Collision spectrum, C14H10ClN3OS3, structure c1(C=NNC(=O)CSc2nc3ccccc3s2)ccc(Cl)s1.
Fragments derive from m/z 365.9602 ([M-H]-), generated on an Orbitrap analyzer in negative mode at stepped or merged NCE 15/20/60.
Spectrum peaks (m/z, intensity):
≤ 5 %: m/z 57.975; 105.975; 173.016; 201.977; 222.999
5–30 %: m/z 81.975; 134.006; 148.009; 149.017; 255.999
> 30 %: m/z 165.978; 291.976
